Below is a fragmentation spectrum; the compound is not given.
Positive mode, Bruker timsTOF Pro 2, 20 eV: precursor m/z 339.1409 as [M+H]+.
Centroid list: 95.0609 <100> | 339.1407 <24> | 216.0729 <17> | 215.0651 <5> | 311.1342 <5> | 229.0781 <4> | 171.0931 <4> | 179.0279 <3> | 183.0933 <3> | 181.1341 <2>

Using [M+H]+, the arithmetic 339.1409 - 1.0073 gives 338.1336 Da for M.
Neutral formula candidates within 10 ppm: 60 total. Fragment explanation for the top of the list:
C13H18N6O5 -0.7 ppm, 100%
C14H22N6S2 -3.3 ppm, 100%
C14H19FN6OS +3.3 ppm, 100%
C10H19FN6O6 -4.1 ppm, 100%
Coverage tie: C14H19FN6OS and C13H18N6O5. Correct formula C14H19FN6OS, mass error +3.3 ppm, RDBE 8.
My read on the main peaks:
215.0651 C9H12FN2OS+, loss of C5H8N4
179.0279 C8H7N2OS+, loss of C6H13FN4
171.0931 C8H12FN2O+, loss of C6H8N4S
95.0609 C5H7N2+, loss of C9H13FN4OS
Each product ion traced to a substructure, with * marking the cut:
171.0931 *CN1CC(F)CC1CN(C)C(*)=O
95.0609 *Cc1ccnn1C
Formula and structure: C14H19FN6OS; CN(CC1CC(F)CN1Cc1ccnn1C)C(=O)c1cnns1
Isomers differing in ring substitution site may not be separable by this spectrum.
